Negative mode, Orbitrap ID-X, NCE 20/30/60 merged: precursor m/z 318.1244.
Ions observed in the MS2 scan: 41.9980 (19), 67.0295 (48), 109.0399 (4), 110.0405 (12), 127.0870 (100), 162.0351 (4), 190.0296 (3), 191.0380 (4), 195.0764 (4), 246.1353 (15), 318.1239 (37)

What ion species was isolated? [M-H]-
Mass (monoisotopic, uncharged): 319.1332
State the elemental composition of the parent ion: C16H17FN3O3-
What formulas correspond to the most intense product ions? 127.0870 C6H11N2O-; 67.0295 C3H3N2-; 41.9980 CNO-
Propose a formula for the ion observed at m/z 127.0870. C6H11N2O-
Loss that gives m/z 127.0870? C10H6FNO2
Which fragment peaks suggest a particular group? 41.9980 = cyanate
What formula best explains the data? C16H18FN3O3
Compute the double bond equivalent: 9
Substructures: amide; imide; tertiary amine; benzene ring; piperidine; aryl fluoride
Which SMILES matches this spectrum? NC(=O)C1CCN(C2CC(=O)N(c3cccc(F)c3)C2=O)CC1
